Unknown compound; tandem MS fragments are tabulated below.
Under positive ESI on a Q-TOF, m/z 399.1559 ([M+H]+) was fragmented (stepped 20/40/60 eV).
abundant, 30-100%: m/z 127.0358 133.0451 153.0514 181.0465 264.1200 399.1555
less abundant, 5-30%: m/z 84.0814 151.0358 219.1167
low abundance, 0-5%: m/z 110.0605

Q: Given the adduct [M+H]+, what is the neutral mass? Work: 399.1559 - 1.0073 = 398.1486 Da.
Taking C19H24F2N2O3S from the 142 candidates at 10 ppm (+2.6 ppm error, RDBE 8).
Observed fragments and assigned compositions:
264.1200 C15H16F2NO+, loss of C4H9NO2S
181.0465 C10H7F2O+, loss of C9H18N2O2S
153.0514 C9H7F2+, loss of C10H18N2O3S
151.0358 C9H5F2+, loss of C10H20N2O3S
133.0451 C9H6F+, loss of C10H19FN2O3S
127.0358 C7H5F2+, loss of C12H20N2O3S
84.0814 C5H10N+, loss of C14H15F2NO3S; tetrahydropyridinium (piperidine type)
Which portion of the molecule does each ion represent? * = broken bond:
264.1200 *C1CCN(C(=O)C2CC2c2c(F)cccc2F)CC1
181.0465 *C(=O)C1CC1c1c(F)cccc1F
153.0514 *C1CC1c1c(F)cccc1F
151.0358 *C1CC1c1c(F)cccc1F
The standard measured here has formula C19H24F2N2O3S and structure C1CS(=O)(=O)CCN1C1CCN(C(=O)C2CC2c2c(F)cccc2F)CC1.
